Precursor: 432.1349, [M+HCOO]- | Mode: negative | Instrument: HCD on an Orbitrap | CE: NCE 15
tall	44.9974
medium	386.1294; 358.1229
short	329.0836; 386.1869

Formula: C18H21N5O3S
Smiles: CCNC(=O)Cn1cc(-c2csc(-c3ccc(OCC)c(OC)c3)n2)nn1
